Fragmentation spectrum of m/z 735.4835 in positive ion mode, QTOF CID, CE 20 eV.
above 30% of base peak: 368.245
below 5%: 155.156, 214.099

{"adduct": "[2M+H]+", "formula": "C21H29N5O", "fragments": "368.245 C21H30N5O+; 155.156 C9H19N2+", "name": "N-[1-(2,4-dimethylphenyl)-1H-pyrazol-4-yl]-4-(pyrrolidin-3-yl)piperidine-1-carboxamide", "smiles": "Cc1ccc(-n2cc(NC(=O)N3CCC(C4CCNC4)CC3)cn2)c(C)c1"}
